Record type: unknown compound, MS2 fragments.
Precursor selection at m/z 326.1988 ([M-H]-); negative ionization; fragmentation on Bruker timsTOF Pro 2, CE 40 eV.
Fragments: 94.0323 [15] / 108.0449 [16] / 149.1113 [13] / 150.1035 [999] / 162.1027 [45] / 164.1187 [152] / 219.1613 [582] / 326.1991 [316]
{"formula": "C18H25N5O", "rdbe": "9", "smiles": "Cc1cc(N2CCN(C(=O)c3c[nH]cc3C)CC2)nc(C(C)C)n1"}
